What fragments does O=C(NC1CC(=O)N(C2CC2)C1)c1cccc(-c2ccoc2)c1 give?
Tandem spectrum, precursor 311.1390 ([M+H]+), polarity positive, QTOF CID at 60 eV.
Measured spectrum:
mass;height
115.055;1000
96.082;919
124.076;312
157.065;258
129.070;180
128.062;171
127.054;152
68.050;103
80.050;67
79.054;57
143.049;57
96.045;53
89.039;49
82.030;47
171.046;39
94.065;38
156.080;38
117.070;34
91.055;33
77.040;31
CCS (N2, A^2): 178.6
